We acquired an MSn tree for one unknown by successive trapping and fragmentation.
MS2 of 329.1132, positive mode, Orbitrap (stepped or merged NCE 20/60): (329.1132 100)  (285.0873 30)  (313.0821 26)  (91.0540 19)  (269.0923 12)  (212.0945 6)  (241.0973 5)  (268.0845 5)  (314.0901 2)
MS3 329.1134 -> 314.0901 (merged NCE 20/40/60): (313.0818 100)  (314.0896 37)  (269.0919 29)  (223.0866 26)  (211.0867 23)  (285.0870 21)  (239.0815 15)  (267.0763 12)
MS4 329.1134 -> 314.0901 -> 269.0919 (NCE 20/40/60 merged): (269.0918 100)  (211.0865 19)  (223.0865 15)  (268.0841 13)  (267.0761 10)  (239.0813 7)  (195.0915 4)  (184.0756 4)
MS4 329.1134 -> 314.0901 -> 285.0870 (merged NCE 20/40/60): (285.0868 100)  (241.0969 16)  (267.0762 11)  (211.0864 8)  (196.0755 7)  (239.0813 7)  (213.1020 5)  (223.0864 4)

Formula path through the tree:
C17H17N2O5+ -(CH3)-> C16H14N2O5+ -(CHO2)-> C15H13N2O3+
C17H17N2O5+ -(CH3)-> C16H14N2O5+ -(CHO)-> C15H13N2O4+
What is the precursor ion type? [M+H]+. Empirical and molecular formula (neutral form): C17H16N2O5. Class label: Diazanaphthalenes / Naphthyridines. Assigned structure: COc1cc2nc(O)c3c(C)nc(C)c(C(=O)O)c3c2cc1OC.
